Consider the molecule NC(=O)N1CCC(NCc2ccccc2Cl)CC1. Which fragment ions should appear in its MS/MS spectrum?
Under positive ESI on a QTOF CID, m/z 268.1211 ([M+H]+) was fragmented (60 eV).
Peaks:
# M/Z, RA, ion
84.082, 2, C5H10N+
89.039, 34, C7H5+
99.000, 21, 
125.016, 100, C7H6Cl+
